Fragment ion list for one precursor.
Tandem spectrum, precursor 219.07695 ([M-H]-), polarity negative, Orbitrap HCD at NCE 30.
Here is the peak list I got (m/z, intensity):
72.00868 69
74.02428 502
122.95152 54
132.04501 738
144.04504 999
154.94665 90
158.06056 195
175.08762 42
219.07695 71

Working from [M-H]-: M = 219.07695 + 1.0073 = 220.0842 Da.
Searched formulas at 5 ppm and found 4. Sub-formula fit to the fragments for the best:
C6H13ClN6O +1.3 ppm, 0%
C9H14F2N2S -1.6 ppm, 0%
C11H12N2O3 -2.6 ppm, 93%
C6H12F4N2O2 +3.3 ppm, 19%
Highest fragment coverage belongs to C11H12N2O3, which deviates by -2.6 ppm and has RDBE 7.
Product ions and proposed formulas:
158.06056 C10H8NO-, loss of CH3NO2
144.04504 C9H6NO-, loss of glycine (C2H5NO2)
132.04501 C8H6NO-, loss of C3H5NO2
74.02428 C2H4NO2-, loss of C9H7NO; glycinate
72.00868 C2H2NO2-, loss of C9H9NO
Cleaved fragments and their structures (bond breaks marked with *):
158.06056 *C(*)Cc1c[nH]c2ccc(O)cc12
144.04504 *Cc1c[nH]c2ccc(O)cc12
132.04501 *c1c[nH]c2ccc(O)cc12
74.02428 *C(N)C(=O)O
Which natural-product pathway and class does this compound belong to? Amino acids and Peptides > Small peptides
Identity: 5-hydroxy-L-tryptophan, C11H12N2O3, structure NC(Cc1c[nH]c2ccc(O)cc12)C(=O)O.
